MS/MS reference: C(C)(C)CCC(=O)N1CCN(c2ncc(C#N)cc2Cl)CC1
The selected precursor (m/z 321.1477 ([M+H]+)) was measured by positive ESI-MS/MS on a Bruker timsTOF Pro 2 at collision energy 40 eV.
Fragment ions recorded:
{"data": [[79.0545, 2, "C6H7+"], [81.0706, 8, "C6H9+"], [144.0563, 2, "C8H6N3+"], [153.0221, 4, "C7H6ClN2+"], [180.0327, 100, "C8H7ClN3+"], [206.0479, 2, "C10H9ClN3+"], [223.0758, 10, "C10H12ClN4+"]]}
Collision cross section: 182.8
